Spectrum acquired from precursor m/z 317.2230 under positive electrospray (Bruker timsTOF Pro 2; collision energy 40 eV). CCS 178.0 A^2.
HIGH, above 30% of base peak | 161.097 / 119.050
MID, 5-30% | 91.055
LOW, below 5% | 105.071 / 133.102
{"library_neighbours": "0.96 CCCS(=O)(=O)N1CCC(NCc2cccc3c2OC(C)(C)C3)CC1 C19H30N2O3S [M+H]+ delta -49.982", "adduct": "[M+H]+", "formula": "C19H28N2O2", "fragments": "161.097 C11H13O+; 119.050 C8H7O+; 91.055 C7H7+", "smiles": "CC(=O)NCC1CCN(Cc2cccc3c2OC(C)(C)C3)CC1"}
